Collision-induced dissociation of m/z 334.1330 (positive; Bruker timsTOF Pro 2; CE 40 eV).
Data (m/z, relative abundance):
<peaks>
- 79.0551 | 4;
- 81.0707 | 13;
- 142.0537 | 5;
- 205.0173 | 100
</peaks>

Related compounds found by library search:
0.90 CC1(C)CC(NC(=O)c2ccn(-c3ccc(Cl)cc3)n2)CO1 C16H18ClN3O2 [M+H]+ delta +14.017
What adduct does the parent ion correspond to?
[M+H]+
Formula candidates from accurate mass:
C23H15N3 (-2.6 ppm), C10H22F3N5S2 (-3.4 ppm), C17H20ClN3O2 (+4.0 ppm), C14H24Cl2F3N (+5.8 ppm), C10H16F5N5O2 (+9.9 ppm); 56 CHNOPSFCl formulas within 10 ppm
Write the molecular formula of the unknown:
C17H20ClN3O2
Can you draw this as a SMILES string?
COC1CCC(NC(=O)c2ccn(-c3ccc(Cl)cc3)n2)CC1
Identified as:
1-(4-chlorophenyl)-N-(4-methoxycyclohexyl)-1H-pyrazole-3-carboxamide
